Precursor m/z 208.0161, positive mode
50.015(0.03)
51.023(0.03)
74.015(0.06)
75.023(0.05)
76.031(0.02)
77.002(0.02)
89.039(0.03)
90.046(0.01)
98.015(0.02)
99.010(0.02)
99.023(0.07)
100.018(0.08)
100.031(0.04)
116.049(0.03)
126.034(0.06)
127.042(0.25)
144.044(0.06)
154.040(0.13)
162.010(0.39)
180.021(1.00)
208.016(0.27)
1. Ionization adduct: [M+H]+
2. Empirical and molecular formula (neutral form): C10H6ClNO2
3. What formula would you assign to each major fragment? 180.021 C9H7ClNO+, 162.010 C9H5ClN+, 144.044 C9H6NO+, 127.042 C9H5N+, 126.034 C9H4N+
4. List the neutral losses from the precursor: CO (carbon monoxide) to 180.021, CH2O2 (formic acid (or H2O + CO)) to 162.010
5. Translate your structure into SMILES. O=C(O)c1nc2ccccc2cc1Cl
6. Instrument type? Orbitrap ID-X, MSn scans merged into one pseudo-MS2
7. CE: NCE 20/30/40/60 merged
